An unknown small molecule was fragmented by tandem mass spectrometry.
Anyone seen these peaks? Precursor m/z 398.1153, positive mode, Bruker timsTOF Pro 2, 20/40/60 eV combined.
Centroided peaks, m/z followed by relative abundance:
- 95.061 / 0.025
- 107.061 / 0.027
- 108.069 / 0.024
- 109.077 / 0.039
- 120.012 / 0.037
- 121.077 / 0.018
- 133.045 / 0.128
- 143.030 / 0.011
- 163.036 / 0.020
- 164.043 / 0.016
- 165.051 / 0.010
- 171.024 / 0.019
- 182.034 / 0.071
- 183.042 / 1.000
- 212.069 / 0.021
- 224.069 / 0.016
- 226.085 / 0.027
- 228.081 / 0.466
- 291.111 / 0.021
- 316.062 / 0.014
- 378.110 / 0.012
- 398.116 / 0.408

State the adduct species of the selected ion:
[M+H]+
Neutral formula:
C18H18F3N3O2S
Translate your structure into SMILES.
C1CS(=O)(=O)CC(c2cnn(C)c2)N1CC#Cc1ccc(C(F)(F)F)cc1
